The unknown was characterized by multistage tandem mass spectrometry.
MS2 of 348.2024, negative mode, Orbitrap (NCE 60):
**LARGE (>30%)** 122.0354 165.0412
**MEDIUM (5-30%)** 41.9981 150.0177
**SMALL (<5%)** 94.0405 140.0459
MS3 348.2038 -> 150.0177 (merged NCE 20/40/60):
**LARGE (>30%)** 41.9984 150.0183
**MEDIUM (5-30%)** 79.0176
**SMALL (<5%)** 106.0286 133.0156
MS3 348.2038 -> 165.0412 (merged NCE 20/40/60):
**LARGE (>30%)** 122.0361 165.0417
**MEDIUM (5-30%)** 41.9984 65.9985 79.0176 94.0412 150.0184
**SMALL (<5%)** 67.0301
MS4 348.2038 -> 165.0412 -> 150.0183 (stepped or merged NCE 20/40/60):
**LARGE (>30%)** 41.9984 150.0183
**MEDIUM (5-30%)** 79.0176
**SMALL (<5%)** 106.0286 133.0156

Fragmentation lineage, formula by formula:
C17H26N5O3- -(C12H24NO)-> C5H2N4O2-
C17H26N5O3- -(C11H21NO)-> C6H5N4O2- -(CH3)-> C5H2N4O2-
Q: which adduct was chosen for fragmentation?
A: [M-H]-
Q: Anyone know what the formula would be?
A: C17H27N5O3
Q: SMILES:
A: c12nc[nH]c1c(=O)n(CCC(=O)N(CC(C)C)CC(C)C)c(=O)n2C
